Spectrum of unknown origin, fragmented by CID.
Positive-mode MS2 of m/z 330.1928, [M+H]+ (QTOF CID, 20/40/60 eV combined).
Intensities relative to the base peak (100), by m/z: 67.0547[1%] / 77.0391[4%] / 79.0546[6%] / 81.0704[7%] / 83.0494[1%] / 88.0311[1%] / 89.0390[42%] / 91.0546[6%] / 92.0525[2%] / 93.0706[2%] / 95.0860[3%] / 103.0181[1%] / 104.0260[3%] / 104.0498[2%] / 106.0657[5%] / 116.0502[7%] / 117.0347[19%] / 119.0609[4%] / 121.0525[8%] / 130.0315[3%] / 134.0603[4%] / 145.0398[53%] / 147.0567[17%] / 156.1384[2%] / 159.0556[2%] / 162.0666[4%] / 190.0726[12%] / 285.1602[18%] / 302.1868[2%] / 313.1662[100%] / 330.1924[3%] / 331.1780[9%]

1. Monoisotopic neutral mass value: 329.1852
2. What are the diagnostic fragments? 77.0391 = phenyl
3. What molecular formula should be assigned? C17H23N5O2
4. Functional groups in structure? amide; benzene ring
5. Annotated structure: NC(=O)c1ccc(-c2nnn(CCCCC3CCOCC3)n2)cc1
